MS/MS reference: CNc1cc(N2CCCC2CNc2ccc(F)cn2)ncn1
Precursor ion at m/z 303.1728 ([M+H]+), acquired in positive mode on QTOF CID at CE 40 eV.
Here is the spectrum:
- above 30% of base peak: 137.083 [C6H9N4+] 191.130 [C10H15N4+]
- 5-30%: 81.046 [C4H5N2+] 163.099 [C8H11N4+]
- below 5%: 125.051 [C6H6FN2+] 149.083 [C7H9N4+] 151.067 [C8H8FN2+] 179.099 [C10H12FN2+]
